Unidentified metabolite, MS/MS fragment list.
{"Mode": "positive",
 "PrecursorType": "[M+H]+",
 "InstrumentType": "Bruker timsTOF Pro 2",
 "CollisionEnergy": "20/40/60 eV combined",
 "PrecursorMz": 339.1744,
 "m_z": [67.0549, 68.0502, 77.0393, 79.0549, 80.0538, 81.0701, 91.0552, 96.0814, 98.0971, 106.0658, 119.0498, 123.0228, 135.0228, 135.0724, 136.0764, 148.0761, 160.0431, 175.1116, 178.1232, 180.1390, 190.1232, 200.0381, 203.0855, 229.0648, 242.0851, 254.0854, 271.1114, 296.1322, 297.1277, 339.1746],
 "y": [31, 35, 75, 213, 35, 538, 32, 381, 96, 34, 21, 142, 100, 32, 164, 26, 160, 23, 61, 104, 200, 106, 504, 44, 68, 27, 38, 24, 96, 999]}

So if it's [M+H]+, the molecule itself is 339.1744 - 1.0073 = 338.1671 Da.
Accurate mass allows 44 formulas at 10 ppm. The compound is C17H26N2O3S (+2.1 ppm, 6 rings plus double bonds).
So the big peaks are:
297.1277 C14H21N2O3S+, loss of propene (C3H6)
200.0381 C8H10NO3S+, loss of C9H17N
180.1390 C11H18NO+, loss of C6H9NO2S
160.0431 C6H10NO2S+, loss of C11H17NO
136.0764 C8H10NO+, loss of C9H17NO2S
98.0971 C6H12N+, loss of C11H15NO3S
96.0814 C6H10N+, loss of C11H17NO3S
81.0701 C6H9+, loss of C11H18N2O3S
79.0549 C6H7+, loss of C11H20N2O3S
With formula C17H26N2O3S, the structure that explains the spectrum is CC(C)c1ccc(OCCNS(=O)(=O)N2CC3CCC2C3)cc1.
